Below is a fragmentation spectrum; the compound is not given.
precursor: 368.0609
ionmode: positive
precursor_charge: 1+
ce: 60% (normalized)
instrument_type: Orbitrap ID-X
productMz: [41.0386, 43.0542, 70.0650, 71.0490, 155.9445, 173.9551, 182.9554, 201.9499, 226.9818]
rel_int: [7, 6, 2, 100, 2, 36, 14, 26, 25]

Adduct [M+H]+ -> M = 368.0609 - 1.0073 = 367.0536 Da
The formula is C15H18BrN3O3 (+1.3 ppm, RDBE 8).
Key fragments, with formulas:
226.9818 C8H8BrN2O+, loss of C7H11NO2
182.9554 C6H4BrN2+, loss of C9H15NO3
71.0490 C4H7O+, loss of C11H12BrN3O2
43.0542 C3H7+, loss of C12H12BrN3O3
41.0386 C3H5+, loss of C12H14BrN3O3
Fragments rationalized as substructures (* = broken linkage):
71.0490 *C1CCCO1
Our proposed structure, O=C(c1ccc(Br)cn1)N1CCN(C(=O)C2CCCO2)CC1, matches the formula C15H18BrN3O3.
